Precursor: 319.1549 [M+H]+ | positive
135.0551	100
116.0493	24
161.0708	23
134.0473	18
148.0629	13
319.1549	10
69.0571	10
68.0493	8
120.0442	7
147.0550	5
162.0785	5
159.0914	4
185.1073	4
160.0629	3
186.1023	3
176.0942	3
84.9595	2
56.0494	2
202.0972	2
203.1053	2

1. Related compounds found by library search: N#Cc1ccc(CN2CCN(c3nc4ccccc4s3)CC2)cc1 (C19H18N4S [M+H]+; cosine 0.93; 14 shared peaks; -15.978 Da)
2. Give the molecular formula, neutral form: C19H18N4O
3. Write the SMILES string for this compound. N#Cc1cccc(CN2CCN(c3nc4ccccc4o3)CC2)c1
4. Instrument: Orbitrap ID-X
5. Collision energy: NCE 45%
